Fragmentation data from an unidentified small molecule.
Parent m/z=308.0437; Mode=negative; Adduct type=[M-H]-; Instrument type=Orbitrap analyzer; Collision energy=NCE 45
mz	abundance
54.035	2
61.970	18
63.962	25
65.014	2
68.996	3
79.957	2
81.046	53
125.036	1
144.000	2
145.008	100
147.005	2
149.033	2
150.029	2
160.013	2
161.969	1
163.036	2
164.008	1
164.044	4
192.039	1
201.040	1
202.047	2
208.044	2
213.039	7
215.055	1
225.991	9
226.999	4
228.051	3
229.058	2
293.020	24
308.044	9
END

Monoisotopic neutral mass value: 309.0507
Precursor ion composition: C9H9F3N5O2S-
Product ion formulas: 145.008 C4H5N2O2S-; 81.046 C4H5N2-; 63.962 O2S-
Fragment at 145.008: C4H5N2O2S-
How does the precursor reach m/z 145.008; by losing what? C5H4F3N3
Give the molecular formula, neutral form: C9H10F3N5O2S
Ring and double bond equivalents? 6
What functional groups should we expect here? sulfonamide; pyrazole; trifluoromethyl
In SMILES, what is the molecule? Cn1cc(S(=O)(=O)Nc2cn(C)nc2C(F)(F)F)cn1
